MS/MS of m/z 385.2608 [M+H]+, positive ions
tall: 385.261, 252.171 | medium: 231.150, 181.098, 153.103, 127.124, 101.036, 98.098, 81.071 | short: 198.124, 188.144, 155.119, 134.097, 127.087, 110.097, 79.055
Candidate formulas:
C22H32N4O2 (+2.6 ppm), C12H30F2N10O2 (+3.6 ppm), C17H38FN2O4P (-4.7 ppm), C15H29FN10O (+6.6 ppm), C19H38F2O3S (+6.6 ppm); 38 CHNOPSFCl formulas within 10 ppm
Top-ranked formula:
C22H32N4O2
Annotate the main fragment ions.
252.171 C13H22N3O2+; 231.150 C14H19N2O+; 181.098 C9H13N2O2+; 153.103 C8H13N2O+; 127.124 C7H15N2+; 101.036 C3H5N2O2+; 98.098 C6H12N+; 81.071 C6H9+
Equivalents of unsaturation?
9
Enter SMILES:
CCC(CNC(=O)N1CC(=O)NC2CCCCC21)N1CCc2ccccc2C1
Which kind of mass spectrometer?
Bruker timsTOF Pro 2
Energy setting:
20/40/60 eV combined
Collision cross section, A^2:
200.2
